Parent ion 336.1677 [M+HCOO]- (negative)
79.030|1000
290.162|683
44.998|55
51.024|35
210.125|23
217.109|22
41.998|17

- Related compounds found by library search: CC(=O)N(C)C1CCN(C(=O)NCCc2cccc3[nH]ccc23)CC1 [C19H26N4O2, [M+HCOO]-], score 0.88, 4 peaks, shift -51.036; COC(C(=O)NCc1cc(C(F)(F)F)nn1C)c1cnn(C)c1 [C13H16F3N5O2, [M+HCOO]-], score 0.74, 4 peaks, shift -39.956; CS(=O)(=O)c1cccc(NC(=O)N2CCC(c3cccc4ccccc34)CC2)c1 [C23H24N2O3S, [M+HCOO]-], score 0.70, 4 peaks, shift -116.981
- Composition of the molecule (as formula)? C14H21N5O2
- Which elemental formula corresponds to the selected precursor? C15H22N5O4-
- Main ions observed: 290.162 C14H20N5O2-, 79.030 C4H3N2-, 51.024 C4H3-
- What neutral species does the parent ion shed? CH2O2 (formic acid from the adduct) to 290.162
- SMILES: CN(C)C(=O)CN1CCC(NC(=O)c2ccnnc2)CC1
- Instrument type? Orbitrap ID-X, MSn scans merged into one pseudo-MS2
- Energy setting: merged NCE 15/20/40/60
